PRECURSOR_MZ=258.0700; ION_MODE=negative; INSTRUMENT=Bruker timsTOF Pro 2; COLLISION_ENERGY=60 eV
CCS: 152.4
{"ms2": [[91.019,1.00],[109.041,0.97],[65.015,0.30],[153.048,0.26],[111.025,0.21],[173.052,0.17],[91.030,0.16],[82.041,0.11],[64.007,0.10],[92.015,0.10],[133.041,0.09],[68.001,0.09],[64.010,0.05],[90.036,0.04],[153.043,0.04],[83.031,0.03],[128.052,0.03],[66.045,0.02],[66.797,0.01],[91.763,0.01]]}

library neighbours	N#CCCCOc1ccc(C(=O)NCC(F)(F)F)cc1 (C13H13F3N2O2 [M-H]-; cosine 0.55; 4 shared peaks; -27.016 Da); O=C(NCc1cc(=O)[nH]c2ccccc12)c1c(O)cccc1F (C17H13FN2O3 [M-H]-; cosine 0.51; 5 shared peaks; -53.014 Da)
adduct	[M-H]-
neutral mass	259.0768
formula	C10H11F2N3O3
smiles	O=C(CC1CC(F)(F)C1)Nc1cc(C(=O)O)[nH]n1
